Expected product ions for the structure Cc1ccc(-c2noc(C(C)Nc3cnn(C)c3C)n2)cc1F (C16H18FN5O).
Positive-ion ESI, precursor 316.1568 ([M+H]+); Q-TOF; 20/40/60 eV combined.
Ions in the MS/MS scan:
peaks = [(138.103, 1000), (316.158, 319), (107.061, 116), (95.061, 60), (83.061, 52), (96.067, 34), (110.074, 29), (124.087, 28), (109.046, 27), (80.050, 27), (121.076, 26), (109.077, 25), (108.058, 21)]
CCS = 183.1
